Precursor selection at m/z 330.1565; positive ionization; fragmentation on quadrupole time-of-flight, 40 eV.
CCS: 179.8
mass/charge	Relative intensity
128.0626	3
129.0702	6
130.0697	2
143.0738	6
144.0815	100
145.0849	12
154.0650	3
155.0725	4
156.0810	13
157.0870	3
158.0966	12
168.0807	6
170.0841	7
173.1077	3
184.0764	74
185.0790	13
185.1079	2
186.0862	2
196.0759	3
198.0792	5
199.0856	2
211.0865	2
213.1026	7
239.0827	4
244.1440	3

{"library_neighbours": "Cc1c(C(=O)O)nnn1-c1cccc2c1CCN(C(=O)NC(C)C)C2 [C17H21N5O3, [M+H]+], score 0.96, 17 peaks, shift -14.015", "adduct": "[M+H]+", "candidate_formulas": "C16H19N5O3 (+1.3 ppm), C10H20N9O2P (+4.5 ppm), C8H24ClN9OS (-6.3 ppm); 40 CHNOPSFCl formulas within 10 ppm", "formula": "C16H19N5O3", "fragments": "184.0764 C12H10NO+, 170.0841 C11H10N2+, 144.0815 C10H10N+", "rdbe": "10", "smiles": "C1Cc2c(cccc2-n2nnc(C(=O)O)c2C)CN1C(=O)NCC", "name": "1-[2-(ethylcarbamoyl)-1,2,3,4-tetrahydroisoquinolin-5-yl]-5-methyl-1H-1,2,3-triazole-4-carboxylic acid"}
